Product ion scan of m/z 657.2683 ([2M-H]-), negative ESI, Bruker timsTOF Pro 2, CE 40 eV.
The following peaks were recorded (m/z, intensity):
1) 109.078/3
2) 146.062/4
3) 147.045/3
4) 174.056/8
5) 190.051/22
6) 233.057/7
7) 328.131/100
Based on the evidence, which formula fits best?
C17H19N3O4
Which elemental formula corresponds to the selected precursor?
C34H37N6O8-
Major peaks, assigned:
328.131 C17H18N3O4-, 190.051 C10H8NO3-, 174.056 C10H8NO2-, 147.045 C9H7O2-, 146.062 C9H8NO-
RDBE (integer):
10
Translate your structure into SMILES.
c1cc(NC(=O)CCc2nc(C3CCCC3)no2)ccc1C(=O)O
